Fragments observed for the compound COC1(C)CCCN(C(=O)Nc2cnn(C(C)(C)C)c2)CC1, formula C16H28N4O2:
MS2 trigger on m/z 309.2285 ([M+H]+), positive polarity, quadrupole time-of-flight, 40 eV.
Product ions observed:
  [67.054,2] <C5H7+>
  [70.065,11] <C4H8N+>
  [83.086,36] <C6H11+>
  [95.086,17] <C7H11+>
  [96.081,3] <C6H10N+>
  [102.055,10]
  [110.035,59] <C4H4N3O+>
  [110.097,8] <C7H12N+>
  [112.113,100] <C7H14N+>
  [122.035,2] <C5H4N3O+>
  [138.092,17] <C8H12NO+>
  [170.119,5] <C9H16NO2+>
  [221.140,30] <C11H17N4O+>
CCS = 184.2
